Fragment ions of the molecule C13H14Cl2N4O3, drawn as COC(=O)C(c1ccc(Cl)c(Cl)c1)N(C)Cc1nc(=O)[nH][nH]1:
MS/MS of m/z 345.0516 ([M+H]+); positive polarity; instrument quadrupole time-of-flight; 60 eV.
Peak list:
Peak m/z:
125.0154 172.9558 188.9869 89.0387 98.0348 91.0542 158.9764 166.9896 99.0001 144.9610 188.0027 145.9677 111.0001
Abund:
100.0 57.0 46.7 30.2 29.2 23.6 23.2 12.7 11.3 9.3 7.3 7.1 5.4
label:
[C7H6Cl+] [C7H3Cl2O+] [C8H7Cl2O+] - [C3H4N3O+] [C7H7+] [C7H5Cl2+] [C8H4ClO2+] - [C6H3Cl2+] [C8H8Cl2N+] [C6H4Cl2+] [C6H4Cl+]
